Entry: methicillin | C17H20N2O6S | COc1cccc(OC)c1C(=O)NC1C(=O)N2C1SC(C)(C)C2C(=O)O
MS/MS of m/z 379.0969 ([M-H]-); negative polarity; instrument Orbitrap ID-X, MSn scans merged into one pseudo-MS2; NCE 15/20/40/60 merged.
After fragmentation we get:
223.0303 100
72.9990 73 C2H3NS-
238.0537 67 C11H12NO3S-
108.0215 15 C6H4O2-
99.9861 10 C3H2NOS-
123.0450 9 C7H7O2-
301.1183 6 C16H17N2O4-
166.0507 6 C8H8NO3-
41.9983 5 CNO-
135.0086 5 C7H3O3-
191.0042 4
335.1059 4 C16H19N2O4S-
